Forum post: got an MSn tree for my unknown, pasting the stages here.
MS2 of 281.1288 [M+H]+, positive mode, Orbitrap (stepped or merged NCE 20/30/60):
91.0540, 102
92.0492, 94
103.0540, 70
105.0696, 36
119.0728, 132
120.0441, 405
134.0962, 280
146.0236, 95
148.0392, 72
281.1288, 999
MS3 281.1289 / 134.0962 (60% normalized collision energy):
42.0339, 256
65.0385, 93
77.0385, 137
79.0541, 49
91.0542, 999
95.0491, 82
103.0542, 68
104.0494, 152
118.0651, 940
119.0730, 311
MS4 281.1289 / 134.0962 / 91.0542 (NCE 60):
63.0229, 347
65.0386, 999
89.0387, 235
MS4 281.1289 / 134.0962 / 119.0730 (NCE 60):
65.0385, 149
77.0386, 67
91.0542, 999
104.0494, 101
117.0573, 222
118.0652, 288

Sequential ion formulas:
C17H17N2O2+, minus C8H5NO2 gives C9H12N+, minus C2H5N gives C7H7+
C17H17N2O2+, minus C8H5NO2 gives C9H12N+, minus CH3 gives C8H9N+
{"formula": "C17H16N2O2", "smiles": "CN1C(=O)c2ccccc2NC(=O)C1Cc1ccccc1", "name": "cyclopeptine"}
